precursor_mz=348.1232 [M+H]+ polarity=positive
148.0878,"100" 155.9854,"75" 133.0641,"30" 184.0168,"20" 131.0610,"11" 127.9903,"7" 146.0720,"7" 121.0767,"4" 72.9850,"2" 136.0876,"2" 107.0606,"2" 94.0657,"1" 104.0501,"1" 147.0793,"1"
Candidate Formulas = C16H18ClN5O2 (+2.9 ppm), C8H23Cl2N9S (-4.3 ppm), C13H22ClN5O2S (-6.8 ppm), C18H21NO4S (-9.2 ppm); 79 CHNOPSFCl formulas within 10 ppm
Formula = C16H18ClN5O2
Fragments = 184.0168 C8H7ClNO2+, 155.9854 C6H3ClNO2+, 148.0878 C8H10N3+, 146.0720 C8H8N3+, 131.0610 C8H7N2+, 127.9903 C5H3ClNO+, 121.0767 C7H9N2+
Smiles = CCOc1ncc(C(=O)N2CCCC2c2ccc(N)nn2)cc1Cl
Instrument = Bruker timsTOF Pro 2
Collision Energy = 40 eV
Ccs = 187.8
